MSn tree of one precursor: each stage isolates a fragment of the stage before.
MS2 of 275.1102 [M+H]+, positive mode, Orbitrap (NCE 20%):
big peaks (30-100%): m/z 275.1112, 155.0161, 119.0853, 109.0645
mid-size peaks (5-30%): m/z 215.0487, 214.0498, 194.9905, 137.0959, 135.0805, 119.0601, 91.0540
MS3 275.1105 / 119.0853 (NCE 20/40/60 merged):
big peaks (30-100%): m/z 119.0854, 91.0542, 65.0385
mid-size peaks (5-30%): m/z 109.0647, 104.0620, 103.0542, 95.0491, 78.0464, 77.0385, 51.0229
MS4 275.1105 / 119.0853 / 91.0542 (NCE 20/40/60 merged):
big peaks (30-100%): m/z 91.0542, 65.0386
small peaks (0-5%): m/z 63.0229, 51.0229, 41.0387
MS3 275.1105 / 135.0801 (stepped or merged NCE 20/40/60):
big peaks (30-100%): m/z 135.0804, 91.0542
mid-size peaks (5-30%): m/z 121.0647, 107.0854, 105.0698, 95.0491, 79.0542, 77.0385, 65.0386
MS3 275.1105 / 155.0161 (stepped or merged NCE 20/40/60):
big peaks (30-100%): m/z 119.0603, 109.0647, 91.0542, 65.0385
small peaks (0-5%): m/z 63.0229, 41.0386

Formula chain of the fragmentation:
C16H19O2S+, minus C7H8O2S gives C9H11+, minus C2H4 gives C7H7+
C16H19O2S+, minus C9H12 gives C7H7O2S+
- Identify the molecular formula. C16H18O2S
- Propose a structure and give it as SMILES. Cc1ccc(S(=O)(=O)c2c(C)cc(C)cc2C)cc1
